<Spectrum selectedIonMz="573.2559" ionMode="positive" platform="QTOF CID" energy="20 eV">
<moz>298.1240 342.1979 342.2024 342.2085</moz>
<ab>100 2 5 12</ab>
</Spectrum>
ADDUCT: [2M+Na]+
FORMULA: C13H19F2NO3
